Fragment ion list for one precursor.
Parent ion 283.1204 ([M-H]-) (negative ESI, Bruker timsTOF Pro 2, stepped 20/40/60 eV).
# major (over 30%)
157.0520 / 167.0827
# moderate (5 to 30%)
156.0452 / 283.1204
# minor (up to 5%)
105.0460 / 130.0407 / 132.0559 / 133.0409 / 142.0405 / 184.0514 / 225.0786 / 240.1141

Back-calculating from [M-H]-, 283.1204 + 1.0073 yields a neutral mass of 284.1277 Da.
Mass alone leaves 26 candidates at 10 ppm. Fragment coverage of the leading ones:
C8H16N10S -1.2 ppm, 55%
C15H16N4O2 +1.2 ppm, 98%
C8H13FN10O +6.7 ppm, 66%
C13H15F3N4 +9.8 ppm, 56%
Best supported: C15H16N4O2, mass error +1.2 ppm, RDBE 10.
Consistent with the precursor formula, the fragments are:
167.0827 C8H11N2O2-, loss of C7H4N2
157.0520 C8H5N4-, loss of C7H10O2
133.0409 C7H5N2O-, loss of C8H10N2O
Proposed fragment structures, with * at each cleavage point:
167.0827 *c1noc(C2CCC(C)(C)O2)n1
So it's CC1(C)CCC(c2nc(-c3nccc4[nH]ccc34)no2)O1, which fits C15H16N4O2.
